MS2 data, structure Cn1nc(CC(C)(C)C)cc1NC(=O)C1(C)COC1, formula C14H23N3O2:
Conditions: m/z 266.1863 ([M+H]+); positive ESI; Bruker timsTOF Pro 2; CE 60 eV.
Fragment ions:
ion 95.0607: 22.6 C5H7N2+
ion 108.0563: 33.2 C5H6N3+
ion 110.0716: 33.4 C5H8N3+
ion 111.0798: 18.6
ion 122.0353: 100.0 C5H4N3O+
ion 123.0796: 48.0
ion 136.0510: 33.3 C6H6N3O+
ion 137.0588: 45.1
CCS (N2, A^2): 170.2
